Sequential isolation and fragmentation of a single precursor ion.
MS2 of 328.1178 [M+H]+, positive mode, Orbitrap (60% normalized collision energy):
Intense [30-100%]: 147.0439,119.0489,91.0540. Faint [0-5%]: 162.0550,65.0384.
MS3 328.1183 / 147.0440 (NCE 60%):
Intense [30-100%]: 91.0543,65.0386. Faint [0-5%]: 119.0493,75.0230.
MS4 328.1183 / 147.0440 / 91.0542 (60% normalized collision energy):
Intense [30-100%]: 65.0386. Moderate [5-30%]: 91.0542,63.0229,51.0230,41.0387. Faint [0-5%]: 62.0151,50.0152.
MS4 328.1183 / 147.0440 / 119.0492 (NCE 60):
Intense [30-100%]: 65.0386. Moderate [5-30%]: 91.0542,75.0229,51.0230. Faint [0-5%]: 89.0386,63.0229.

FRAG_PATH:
C18H18NO5+, minus C9H11NO3 gives C9H7O2+, minus C2O2 gives C7H7+
C18H18NO5+, minus C9H11NO3 gives C9H7O2+, minus CO gives C8H7O+
- What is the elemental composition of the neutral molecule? C18H17NO5
- Can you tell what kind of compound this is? Carboxylic acids and derivatives / Amino acids, peptides, and analogues
- Proposed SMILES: O=C(C=Cc1ccc(O)cc1)NC(Cc1ccc(O)cc1)C(=O)O
- Structure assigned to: (2S)-3-(4-hydroxyphenyl)-2-[3-(4-hydroxyphenyl)prop-2-enamido]propanoic acid
- Has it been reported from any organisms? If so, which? Theobroma cacao, Allium atroviolaceum
